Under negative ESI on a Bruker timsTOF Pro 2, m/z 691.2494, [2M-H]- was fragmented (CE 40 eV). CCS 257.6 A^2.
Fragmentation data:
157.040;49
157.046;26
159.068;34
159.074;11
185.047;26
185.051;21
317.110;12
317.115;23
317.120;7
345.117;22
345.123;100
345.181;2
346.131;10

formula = C17H14N8O
smiles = O=C(Cc1ccc(-n2cnnn2)cc1)Nc1cc(-c2ccncc2)n[nH]1
